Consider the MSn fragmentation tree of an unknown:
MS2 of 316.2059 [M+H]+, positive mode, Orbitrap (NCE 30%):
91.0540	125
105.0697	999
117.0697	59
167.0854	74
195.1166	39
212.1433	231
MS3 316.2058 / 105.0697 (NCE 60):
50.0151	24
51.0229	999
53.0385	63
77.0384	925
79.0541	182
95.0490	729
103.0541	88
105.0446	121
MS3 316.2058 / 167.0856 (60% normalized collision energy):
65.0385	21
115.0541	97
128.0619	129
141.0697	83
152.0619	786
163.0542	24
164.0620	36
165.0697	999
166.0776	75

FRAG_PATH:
C23H26N+, minus C15H17N gives C8H9+
C23H26N+, minus C10H15N gives C13H11+
Formula: C23H25N
Class: Diphenylmethanes
Smiles: CC(NCCC(c1ccccc1)c1ccccc1)c1ccccc1
Name: fendiline
